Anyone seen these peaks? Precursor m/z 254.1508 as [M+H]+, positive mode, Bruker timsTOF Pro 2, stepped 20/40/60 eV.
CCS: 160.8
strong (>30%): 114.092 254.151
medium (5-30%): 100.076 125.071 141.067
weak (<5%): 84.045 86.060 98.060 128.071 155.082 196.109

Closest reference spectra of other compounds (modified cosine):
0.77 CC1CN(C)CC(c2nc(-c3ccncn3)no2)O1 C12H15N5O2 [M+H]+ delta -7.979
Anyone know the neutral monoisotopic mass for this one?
253.1426
Anyone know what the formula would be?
C12H19N3O3
Substance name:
1,3-dimethyl-6-[(3-methylmorpholin-4-yl)methyl]-1,2,3,4-tetrahydropyrimidine-2,4-dione
Report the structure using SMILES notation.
CC1COCCN1Cc1cc(=O)n(C)c(=O)n1C
